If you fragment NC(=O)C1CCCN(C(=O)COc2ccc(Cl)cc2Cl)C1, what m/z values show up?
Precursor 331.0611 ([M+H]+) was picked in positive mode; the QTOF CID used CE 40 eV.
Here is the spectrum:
# m/z (Th);relative abundance
82.065;91
83.073;117
84.081;324
94.066;718
96.082;66
97.089;205
111.000;112
112.076;72
124.076;122
125.084;129
126.092;364
127.087;91
146.977;112
152.071;999
174.972;490
258.046;62
